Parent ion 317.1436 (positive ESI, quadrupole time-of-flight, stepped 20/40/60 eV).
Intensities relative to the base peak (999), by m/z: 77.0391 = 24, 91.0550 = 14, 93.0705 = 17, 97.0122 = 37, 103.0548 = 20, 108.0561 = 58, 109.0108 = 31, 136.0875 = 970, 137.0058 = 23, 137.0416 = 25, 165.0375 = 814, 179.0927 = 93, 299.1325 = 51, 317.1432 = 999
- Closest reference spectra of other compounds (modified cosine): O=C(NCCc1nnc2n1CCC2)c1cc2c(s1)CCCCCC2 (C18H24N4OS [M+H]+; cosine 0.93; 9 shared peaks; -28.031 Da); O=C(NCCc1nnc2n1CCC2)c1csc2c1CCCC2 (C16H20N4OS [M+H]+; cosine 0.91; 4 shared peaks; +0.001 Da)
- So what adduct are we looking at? [M+H]+
- Formulas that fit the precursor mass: C8H22ClFN8S (+0.8 ppm), C16H20N4OS (+1.7 ppm), C13H27ClFO3P (-2.3 ppm), C11H20F4N4S (+5.8 ppm), C18H21ClN2O (+6.6 ppm); 43 CHNOPSFCl formulas within 10 ppm
- Best-fit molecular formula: C16H20N4OS
- Neutral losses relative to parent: H2O (water) to 299.1325
- Molecular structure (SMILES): O=C(NCCc1nnc2n1CCC2)c1cc2c(s1)CCCC2
